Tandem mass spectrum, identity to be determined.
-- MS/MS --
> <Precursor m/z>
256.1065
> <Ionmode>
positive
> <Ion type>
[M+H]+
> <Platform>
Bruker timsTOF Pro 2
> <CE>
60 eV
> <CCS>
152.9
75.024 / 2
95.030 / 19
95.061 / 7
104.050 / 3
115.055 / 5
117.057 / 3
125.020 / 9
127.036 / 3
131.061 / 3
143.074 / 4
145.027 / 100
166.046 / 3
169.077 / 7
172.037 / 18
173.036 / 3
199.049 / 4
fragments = 169.077 C11H9N2+, 145.027 C7H4F3+, 125.020 C7H3F2+, 95.061 C5H7N2+
formula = C12H12F3N3
rdbe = 7
groups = benzene ring; pyrazole; trifluoromethyl
smiles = n1(-c2ccc(C(F)(F)F)cc2)ncc(N)c1CC
